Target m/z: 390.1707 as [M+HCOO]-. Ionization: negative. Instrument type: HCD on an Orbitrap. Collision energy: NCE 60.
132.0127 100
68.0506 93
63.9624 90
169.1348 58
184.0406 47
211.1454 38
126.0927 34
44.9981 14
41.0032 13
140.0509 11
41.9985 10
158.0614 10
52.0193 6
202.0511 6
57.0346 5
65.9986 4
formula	C15H27N3O4S
fragments	211.1454 C11H19N2O2-; 169.1348 C9H17N2O-; 132.0127 C4H6NO2S-; 126.0927 C7H12NO-; 68.0506 C4H6N-; 63.9624 O2S-; 41.9985 CNO-; 41.0032 C2HO-
smiles	CC(C)N1C(=O)CN(C(=O)CC2(C)CCS(=O)(=O)N2)CC1(C)C
